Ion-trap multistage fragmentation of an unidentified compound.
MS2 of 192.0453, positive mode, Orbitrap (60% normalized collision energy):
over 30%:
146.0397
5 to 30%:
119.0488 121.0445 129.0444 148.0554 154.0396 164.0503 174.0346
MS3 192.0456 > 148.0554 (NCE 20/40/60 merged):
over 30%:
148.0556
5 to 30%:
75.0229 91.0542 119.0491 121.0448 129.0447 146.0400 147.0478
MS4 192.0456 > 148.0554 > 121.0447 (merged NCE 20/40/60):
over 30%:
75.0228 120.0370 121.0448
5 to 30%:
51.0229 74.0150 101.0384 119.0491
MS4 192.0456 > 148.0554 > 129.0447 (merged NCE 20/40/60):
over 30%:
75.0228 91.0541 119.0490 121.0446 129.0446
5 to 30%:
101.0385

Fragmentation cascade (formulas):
C10H7FNO2+ -(CO2)-> C9H7FN+ -(CHN)-> C8H6F+
- Which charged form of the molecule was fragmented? [M+H]+
- So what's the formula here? C10H6FNO2
- In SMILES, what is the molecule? O=C(O)c1ccc(F)c2ccncc12
- Assigned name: 5-fluoroisoquinoline-8-carboxylic acid
